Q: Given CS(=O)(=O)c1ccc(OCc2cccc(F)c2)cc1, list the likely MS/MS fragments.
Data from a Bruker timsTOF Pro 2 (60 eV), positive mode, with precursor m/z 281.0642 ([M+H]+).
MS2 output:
83.030|0.49
89.039|0.06
109.045|1.00
146.053|0.02
152.063|0.06
Collision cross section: 166.8
